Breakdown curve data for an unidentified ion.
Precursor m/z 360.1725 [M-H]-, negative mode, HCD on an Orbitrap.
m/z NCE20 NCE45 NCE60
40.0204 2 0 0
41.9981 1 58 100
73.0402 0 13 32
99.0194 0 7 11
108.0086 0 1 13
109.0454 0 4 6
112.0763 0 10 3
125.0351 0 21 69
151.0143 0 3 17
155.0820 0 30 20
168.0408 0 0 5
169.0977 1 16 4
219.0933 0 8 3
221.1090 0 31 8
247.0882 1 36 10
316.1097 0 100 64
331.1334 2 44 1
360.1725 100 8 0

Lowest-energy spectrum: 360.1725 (C19H23FN3O3-) on top. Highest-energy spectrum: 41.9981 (CNO-) on top.
1. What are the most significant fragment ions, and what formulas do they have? 331.1334 C17H18FN3O3-, 169.0977 C8H13N2O2-, 155.0820 C7H11N2O2-, 151.0143 C6H3N2O3-, 125.0351 C5H5N2O2-, 108.0086 C5H2NO2-, 99.0194 C3H3N2O2-, 73.0402 C2H5N2O-
2. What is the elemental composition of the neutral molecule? C19H24FN3O3
3. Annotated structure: CCC1(CC)NC(=O)N(CC(=O)NC2CCCc3ccc(F)cc32)C1=O
